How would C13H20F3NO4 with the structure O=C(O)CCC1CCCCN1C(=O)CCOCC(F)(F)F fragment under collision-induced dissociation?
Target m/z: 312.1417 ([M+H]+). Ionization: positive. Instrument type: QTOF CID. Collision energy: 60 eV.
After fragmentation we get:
140.108 | 100.0 [C8H14NO+],
113.021 | 14.2 [C3H4F3O+],
84.044 | 11.3 [C4H6NO+],
138.092 | 9.9,
81.070 | 9.4 [C6H9+],
83.010 | 5.1 [C2H2F3+],
122.097 | 4.4 [C8H12N+],
95.086 | 3.7 [C7H11+]
